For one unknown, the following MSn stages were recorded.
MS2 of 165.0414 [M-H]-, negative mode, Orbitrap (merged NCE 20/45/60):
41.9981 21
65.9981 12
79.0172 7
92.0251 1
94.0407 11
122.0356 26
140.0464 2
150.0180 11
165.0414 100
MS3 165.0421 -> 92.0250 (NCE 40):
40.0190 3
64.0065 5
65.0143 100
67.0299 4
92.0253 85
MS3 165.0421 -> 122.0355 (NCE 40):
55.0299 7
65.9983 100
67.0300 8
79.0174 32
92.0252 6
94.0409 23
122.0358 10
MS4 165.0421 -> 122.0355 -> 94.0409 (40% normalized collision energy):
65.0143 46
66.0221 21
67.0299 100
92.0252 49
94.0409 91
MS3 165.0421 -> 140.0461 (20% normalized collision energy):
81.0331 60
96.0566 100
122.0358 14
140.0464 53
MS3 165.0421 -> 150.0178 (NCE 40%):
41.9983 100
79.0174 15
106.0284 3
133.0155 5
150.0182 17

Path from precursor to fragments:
C6H5N4O2- -(CHNO)-> C5H4N3O- -(CO)-> C4H4N3-
C6H5N4O2- -(CH3)-> C5H2N4O2-
Molecular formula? C6H6N4O2. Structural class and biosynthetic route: Alkaloids > Pseudoalkaloids. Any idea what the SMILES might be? Cn1c(=O)[nH]c(=O)c2[nH]cnc21. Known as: 3-Methylxanthine.
